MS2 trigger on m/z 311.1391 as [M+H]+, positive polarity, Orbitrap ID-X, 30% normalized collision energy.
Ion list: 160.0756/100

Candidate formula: C18H18N2O3. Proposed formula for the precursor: C18H19N2O3+. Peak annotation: 160.0756 C10H10NO+. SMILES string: O=C(COc1ccccc1)NC1CC(=O)N(c2ccccc2)C1.
